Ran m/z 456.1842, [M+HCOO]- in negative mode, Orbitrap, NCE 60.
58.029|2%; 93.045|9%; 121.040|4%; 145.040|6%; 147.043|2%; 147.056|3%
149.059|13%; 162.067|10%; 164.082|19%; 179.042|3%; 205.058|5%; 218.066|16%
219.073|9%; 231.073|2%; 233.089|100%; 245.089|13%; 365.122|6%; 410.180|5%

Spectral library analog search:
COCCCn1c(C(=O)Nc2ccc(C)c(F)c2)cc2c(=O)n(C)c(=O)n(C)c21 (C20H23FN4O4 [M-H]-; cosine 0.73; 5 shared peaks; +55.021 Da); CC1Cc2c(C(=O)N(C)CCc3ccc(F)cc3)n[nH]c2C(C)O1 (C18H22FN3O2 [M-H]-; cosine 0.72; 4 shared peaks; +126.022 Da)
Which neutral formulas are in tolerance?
C18H28F3NO6 (-2.1 ppm), C22H23F2N5O (-2.6 ppm), C21H30FNO4S (-4.8 ppm); 50 CHNOPSFCl formulas within 5 ppm
Deduce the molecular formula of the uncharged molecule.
C22H23F2N5O
MS2 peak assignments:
245.089 C14H11F2N2-, 233.089 C13H11F2N2-, 219.073 C12H9F2N2-, 218.066 C12H8F2N2-, 164.082 C8H10N3O-, 162.067 C8H8N3O-, 149.059 C7H7N3O-, 93.045 C5H5N2-
Report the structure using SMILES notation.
CN(C)C(=O)c1cccnc1N1CCC(c2ncc(-c3ccc(F)c(F)c3)[nH]2)CC1
